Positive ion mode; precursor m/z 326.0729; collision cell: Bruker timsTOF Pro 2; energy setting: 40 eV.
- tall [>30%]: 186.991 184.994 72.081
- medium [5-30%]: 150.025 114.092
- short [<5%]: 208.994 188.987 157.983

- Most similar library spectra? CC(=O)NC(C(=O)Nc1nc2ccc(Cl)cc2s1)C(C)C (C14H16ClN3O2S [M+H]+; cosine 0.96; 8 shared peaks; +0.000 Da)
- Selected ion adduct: [M+H]+
- Empirical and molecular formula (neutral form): C14H16ClN3O2S
- Label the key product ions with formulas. 184.994 C7H6ClN2S+, 150.025 C7H6N2S+, 114.092 C6H12NO+, 72.081 C4H10N+
- SMILES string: CC(=O)NC(C(=O)Nc1nc2cc(Cl)ccc2s1)C(C)C
